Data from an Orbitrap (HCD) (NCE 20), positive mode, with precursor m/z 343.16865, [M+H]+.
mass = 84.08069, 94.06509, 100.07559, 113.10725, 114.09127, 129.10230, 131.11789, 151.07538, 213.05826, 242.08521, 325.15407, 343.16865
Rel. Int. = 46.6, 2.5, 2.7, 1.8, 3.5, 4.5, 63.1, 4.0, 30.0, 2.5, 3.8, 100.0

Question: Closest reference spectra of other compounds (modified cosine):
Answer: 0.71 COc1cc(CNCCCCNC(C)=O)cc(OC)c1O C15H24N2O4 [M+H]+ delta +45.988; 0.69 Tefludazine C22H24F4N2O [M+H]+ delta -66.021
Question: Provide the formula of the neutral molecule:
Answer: C16H26N2O4S
Question: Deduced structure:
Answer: COc1cc(C(C)NCC2(O)CCN(C)C2)ccc1S(C)(=O)=O
